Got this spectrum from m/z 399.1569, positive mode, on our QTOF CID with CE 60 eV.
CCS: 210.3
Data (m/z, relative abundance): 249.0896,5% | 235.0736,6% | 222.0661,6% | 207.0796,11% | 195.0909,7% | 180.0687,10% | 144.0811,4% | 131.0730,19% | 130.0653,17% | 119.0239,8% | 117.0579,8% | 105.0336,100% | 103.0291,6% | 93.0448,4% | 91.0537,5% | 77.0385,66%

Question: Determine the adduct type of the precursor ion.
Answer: [M+H]+
Question: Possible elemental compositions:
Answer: C22H18N6O2 (+1.3 ppm), C27H23FS (-2.1 ppm), C20H23N4O3P (-2.9 ppm), C27H20F2O (+3.5 ppm), C14H24F6N2O2S (+8.4 ppm); 140 CHNOPSFCl formulas within 10 ppm
Question: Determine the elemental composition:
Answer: C22H18N6O2
Question: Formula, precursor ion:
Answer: C22H19N6O2+
Question: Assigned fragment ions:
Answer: 249.0896 C13H9N6+; 222.0661 C13H8N3O+; 180.0687 C12H8N2+; 119.0239 C6H3N2O+; 105.0336 C7H5O+; 103.0291 C6H3N2+; 91.0537 C7H7+; 77.0385 C6H5+
Question: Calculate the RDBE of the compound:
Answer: 17
Question: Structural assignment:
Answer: c1cccc(C(=O)Nc2ccc(NC(=O)c3cn(-c4cccc(C)c4)nn3)cn2)c1
